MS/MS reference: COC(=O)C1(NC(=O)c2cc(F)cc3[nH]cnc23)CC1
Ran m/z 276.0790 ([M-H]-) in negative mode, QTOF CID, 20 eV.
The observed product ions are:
244.0529 | 100 = C12H7FN3O2- / 276.0796 | 87 = C13H11FN3O3- / 160.0316 | 48 = C8H3FN3- / 200.0630 | 42 = C11H7FN3- / 216.0581 | 9 = C11H7FN3O- / 135.0363 | 5 = C7H4FN2- / 202.0419 | 2 = C10H5FN3O-
CCS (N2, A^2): 162.2
